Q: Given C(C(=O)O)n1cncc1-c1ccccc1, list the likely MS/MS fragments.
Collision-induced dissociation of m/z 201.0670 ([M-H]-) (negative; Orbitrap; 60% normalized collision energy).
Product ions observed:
    50.0032; 9%
    101.0393; 16%
    102.0344; 6%
    116.0503; 25%
    128.0502; 6%
    143.0612; 22%
    146.0609; 15%
    154.0535; 9%
    155.0613; 100%
    156.0691; 10%
    157.0770; 14%
